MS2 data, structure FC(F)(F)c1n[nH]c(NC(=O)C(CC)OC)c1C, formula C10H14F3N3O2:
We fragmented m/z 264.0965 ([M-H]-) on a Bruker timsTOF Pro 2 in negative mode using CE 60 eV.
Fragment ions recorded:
124.0315,100% 144.0382,92% 76.0194,53% 164.0443,52% 96.0257,40% 190.0238,21% 124.0373,16% 79.0301,13% 170.0172,12% 154.0219,10%
163.0379,4% 82.0085,4%
Ion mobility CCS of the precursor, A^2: 154.3
